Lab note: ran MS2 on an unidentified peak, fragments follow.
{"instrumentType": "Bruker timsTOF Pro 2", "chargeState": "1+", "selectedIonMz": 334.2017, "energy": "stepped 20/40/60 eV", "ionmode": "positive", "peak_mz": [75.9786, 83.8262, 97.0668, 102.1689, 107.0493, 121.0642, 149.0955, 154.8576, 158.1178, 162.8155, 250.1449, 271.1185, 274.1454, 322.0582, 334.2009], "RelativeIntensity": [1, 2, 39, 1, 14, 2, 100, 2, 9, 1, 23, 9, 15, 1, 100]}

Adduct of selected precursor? [M+H]+
Deduce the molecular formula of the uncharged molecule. C19H27NO4
Functional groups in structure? amide, phenol, benzene ring, morpholine
Structural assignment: C1CCC2(CO1)CN(C(=O)C(C)(C)Cc1ccc(O)cc1)CCO2
